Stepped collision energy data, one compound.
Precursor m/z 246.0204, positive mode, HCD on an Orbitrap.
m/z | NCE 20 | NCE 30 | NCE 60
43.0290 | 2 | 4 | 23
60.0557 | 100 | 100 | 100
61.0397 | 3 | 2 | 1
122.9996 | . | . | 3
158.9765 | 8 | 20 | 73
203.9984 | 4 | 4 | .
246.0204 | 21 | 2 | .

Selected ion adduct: [M+H]+
Assigned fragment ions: 158.9765 C7H5Cl2+; 60.0557 CH6N3+; 43.0290 CH3N2+
Write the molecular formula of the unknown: C9H9Cl2N3O
In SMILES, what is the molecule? NC(N)=NC(=O)Cc1c(Cl)cccc1Cl
Chemical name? guanfacine
